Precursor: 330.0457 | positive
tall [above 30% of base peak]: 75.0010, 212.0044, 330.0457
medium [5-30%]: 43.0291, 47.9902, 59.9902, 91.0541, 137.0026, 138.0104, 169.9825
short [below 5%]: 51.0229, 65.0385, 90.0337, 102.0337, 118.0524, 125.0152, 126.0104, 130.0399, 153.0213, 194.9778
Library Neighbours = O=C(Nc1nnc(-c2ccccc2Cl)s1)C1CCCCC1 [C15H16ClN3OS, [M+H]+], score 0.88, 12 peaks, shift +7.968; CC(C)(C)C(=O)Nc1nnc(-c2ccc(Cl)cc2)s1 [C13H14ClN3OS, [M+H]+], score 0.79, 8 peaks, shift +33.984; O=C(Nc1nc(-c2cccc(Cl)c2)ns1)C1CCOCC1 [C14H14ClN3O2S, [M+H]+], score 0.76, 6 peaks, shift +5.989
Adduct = [M+H]+
Formula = C16H12ClN3OS
Fragments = 212.0044 C8H7ClN3S+, 91.0541 C7H7+
Smiles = O=C(Cc1ccccc1)Nc1nnc(-c2ccccc2Cl)s1
Instrument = Orbitrap ID-X, MSn scans merged into one pseudo-MS2
Collision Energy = merged NCE 20/30/40/60
